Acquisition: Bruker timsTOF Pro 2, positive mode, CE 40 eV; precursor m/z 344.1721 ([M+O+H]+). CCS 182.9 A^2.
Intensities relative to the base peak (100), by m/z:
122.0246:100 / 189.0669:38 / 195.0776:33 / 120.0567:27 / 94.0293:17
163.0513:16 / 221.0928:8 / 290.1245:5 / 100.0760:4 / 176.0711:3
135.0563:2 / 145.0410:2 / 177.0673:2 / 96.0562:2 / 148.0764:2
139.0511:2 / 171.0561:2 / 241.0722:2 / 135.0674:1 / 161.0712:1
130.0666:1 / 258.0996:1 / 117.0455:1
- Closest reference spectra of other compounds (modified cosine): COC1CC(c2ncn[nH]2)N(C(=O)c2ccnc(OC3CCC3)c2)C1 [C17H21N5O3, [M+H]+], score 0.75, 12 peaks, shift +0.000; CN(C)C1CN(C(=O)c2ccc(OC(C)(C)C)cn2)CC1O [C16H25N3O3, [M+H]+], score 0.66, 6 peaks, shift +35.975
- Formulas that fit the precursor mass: C17H21N5O2 (+1.2 ppm), C12H24F3N5S (-1.7 ppm), C14H22FN5O3 (-2.3 ppm), C17H29NOS2 (+2.6 ppm); 30 CHNOPSFCl formulas within 10 ppm
- Formula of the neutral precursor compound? C17H21N5O2
- Assign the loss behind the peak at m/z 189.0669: C7H13N3O
- Inferred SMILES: c1(NC2COCCC2NC(=O)Cc2cnccc2C)ccncn1
